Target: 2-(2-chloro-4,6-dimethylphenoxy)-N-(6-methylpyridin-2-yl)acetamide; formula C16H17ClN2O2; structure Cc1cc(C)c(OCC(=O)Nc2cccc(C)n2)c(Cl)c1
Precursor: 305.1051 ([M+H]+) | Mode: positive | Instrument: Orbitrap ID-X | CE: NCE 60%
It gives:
strong (>30%): 108.0680 [C6H8N2+]
medium (5-30%): 81.0571 121.0759 [C7H9N2+] 135.0552 [C7H7N2O+] 149.0709 [C8H9N2O+]
weak (<5%): 105.0697 [C8H9+] 107.0728 110.0599
